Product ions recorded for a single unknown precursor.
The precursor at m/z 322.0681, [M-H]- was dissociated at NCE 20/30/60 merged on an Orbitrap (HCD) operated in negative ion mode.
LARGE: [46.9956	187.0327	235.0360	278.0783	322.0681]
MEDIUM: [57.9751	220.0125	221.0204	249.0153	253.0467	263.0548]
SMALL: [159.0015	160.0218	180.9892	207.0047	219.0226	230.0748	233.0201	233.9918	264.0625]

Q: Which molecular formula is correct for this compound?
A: C14H17N3O2S2
Q: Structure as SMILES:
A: CSc1nc(N(C)CC(=O)O)c2c3c(sc2n1)CCCC3
